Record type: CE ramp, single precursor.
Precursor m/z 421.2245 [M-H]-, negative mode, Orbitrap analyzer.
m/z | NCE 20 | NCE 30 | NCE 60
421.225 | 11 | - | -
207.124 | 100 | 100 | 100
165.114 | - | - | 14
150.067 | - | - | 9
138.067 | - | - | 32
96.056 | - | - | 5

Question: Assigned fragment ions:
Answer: 207.124 C10H15N4O-; 165.114 C8H13N4-; 138.067 C6H8N3O-
Question: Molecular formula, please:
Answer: C24H30N4O3
Question: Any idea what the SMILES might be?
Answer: CC(=O)Nc1cn[nH]c1C1CCCN(C(=O)Cc2coc3cc(C)c(C(C)C)cc23)C1
